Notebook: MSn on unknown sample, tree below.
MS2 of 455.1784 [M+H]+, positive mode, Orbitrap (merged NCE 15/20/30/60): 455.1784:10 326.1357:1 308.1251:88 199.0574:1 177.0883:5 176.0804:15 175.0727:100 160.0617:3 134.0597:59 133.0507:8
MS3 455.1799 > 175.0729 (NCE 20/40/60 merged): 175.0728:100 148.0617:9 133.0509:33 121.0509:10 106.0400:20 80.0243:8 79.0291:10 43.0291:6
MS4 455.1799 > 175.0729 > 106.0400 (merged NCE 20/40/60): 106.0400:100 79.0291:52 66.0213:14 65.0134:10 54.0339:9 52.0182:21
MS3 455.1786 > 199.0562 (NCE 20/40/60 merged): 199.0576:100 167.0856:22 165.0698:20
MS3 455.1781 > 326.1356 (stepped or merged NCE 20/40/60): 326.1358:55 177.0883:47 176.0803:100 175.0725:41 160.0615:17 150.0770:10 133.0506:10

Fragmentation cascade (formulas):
C20H23N8O5+ -(C13H16N2O5)-> C7H7N6+
Neutral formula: C20H22N8O5
Compound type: Amino acids, peptides, and analogues
Propose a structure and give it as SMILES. CN(Cc1cnc2nc(N)nc(N)c2n1)c1ccc(C(=O)NC(CCC(=O)O)C(=O)O)cc1
What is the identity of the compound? methotrexate
